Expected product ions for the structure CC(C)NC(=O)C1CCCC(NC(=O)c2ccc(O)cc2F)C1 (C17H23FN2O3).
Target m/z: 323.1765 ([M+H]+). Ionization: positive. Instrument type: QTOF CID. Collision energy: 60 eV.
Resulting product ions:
mz,intensity
139.0193,100
126.0920,5
111.0246,19
83.0861,2
83.0294,37
81.0701,3
